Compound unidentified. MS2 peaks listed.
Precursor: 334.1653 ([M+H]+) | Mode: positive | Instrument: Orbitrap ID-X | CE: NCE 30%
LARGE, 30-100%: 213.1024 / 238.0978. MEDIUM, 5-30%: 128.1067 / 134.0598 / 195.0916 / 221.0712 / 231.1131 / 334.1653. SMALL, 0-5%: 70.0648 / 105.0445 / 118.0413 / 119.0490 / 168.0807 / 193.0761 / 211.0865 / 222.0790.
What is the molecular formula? C19H19N5O
Suggested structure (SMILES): Cc1cc(C)n(Cc2cccc(C(=O)NN=Cc3cccnc3)c2)n1
